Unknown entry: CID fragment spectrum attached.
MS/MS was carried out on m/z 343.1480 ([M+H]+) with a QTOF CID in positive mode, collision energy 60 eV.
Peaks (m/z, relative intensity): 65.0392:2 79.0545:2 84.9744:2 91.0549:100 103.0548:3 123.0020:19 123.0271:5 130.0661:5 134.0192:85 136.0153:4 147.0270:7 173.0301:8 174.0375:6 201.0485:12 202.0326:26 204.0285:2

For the [M+H]+ case the neutral comes to 343.1480 - 1.0073 = 342.1407 Da.
Even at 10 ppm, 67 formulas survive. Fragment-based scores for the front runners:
C10H24FN6O2PS +1.2 ppm, 86%
C19H22N2O2S +1.5 ppm, 98%
C11H18N8O5 +2.1 ppm, 90%
C9H20F2N8O2S +2.7 ppm, 87%
C12H19FN8OS +6.0 ppm, 99%
Candidate C19H22N2O2S preferred (+1.5 ppm, RDBE 10); candidates such as C12H19FN8OS achieve the same coverage only with more heteroatom kinds.
Can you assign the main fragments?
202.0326 C11H8NOS+, loss of C8H15NO
201.0485 C11H9N2S+, loss of C8H14O2
173.0301 C10H7NS+, loss of C9H16NO2
123.0020 C5H3N2S+, loss of C14H20O2
91.0549 C7H7+, loss of C12H16N2O2S; benzyl/tropylium
Proposed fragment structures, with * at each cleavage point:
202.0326 *C(=O)c1csc(Cc2ccccc2)n1
173.0301 *c1csc(Cc2ccccc2)n1
91.0549 *Cc1ccccc1
Conclusion: 4-(2-benzyl-1,3-thiazole-4-carbonyl)-octahydro-2H-1,4-benzoxazine, C19H22N2O2S, O=C(c1csc(Cc2ccccc2)n1)N1CCOC2CCCCC21.
